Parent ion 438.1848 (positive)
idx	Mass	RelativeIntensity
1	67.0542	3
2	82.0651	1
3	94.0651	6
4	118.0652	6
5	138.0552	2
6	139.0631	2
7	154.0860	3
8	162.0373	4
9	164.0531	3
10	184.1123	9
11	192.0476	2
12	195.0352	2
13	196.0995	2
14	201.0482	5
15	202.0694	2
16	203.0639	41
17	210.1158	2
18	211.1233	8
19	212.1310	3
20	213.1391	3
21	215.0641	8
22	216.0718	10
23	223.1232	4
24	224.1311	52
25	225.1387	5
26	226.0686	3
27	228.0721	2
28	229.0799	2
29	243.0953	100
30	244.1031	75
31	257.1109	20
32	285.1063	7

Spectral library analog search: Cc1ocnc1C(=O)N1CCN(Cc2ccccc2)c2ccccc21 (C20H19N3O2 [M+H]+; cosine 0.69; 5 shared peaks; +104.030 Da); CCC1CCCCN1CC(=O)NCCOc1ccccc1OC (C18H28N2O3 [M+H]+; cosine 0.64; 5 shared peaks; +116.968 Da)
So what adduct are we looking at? [M+H]+
So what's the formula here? C24H27N3O3S
Proposed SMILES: COc1ccc(OC)c(NC(=O)CSC2=NC3(CCCC3)N=C2c2ccc(C)cc2)c1
Instrument: Orbitrap ID-X
Energy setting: NCE 60
